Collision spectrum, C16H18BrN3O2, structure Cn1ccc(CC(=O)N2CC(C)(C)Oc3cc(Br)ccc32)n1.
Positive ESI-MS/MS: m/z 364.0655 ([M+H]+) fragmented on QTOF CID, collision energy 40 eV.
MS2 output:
Peak	Peak m/z	Height	annotation
1	95.0611	100	C5H7N2+
2	123.0561	9	C6H7N2O+
3	163.1001	2	C10H13NO+
4	242.0183	8	C10H13BrNO+
Ion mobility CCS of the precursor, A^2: 180.2
